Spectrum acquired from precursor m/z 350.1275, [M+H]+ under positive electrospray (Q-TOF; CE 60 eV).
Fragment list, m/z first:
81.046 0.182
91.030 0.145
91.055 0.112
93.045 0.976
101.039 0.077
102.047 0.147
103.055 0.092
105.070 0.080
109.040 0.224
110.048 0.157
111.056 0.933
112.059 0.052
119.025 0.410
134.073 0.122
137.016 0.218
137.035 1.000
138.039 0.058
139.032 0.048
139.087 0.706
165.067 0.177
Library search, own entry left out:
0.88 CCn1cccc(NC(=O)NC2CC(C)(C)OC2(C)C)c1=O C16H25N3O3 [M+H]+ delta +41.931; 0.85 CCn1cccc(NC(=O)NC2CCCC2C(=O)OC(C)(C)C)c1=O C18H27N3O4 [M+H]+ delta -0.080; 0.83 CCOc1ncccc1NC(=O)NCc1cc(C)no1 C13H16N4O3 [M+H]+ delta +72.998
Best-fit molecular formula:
C17H20ClN3O3
Write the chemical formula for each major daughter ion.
139.087 C7H11N2O+; 137.035 C6H5N2O2+; 119.025 C6H3N2O+; 111.056 C5H7N2O+; 93.045 C5H5N2+
How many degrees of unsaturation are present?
9
Please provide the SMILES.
CCn1cccc(NC(=O)NC(COC)c2ccc(Cl)cc2)c1=O
